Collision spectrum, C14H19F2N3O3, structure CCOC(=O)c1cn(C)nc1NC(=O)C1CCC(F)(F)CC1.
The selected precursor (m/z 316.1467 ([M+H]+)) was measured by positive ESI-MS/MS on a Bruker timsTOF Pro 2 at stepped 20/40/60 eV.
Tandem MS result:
77.0401  9 | 79.0558  20 | 99.0615  76 [C6H8F+] | 119.0677  25 [C6H9F2+] | 124.0514  95 | 136.0514  4 | 142.0617  7 | 147.0623  4 [C7H9F2O+] | 150.0671  3 | 170.0933  53 | 178.0620  39 | 202.0981  9 | 250.0994  63 | 270.1052  100 [C12H14F2N3O2+] | 296.1409  4 [C14H19FN3O3+] | 316.1473  30 [C14H20F2N3O3+]
CCS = 175.3
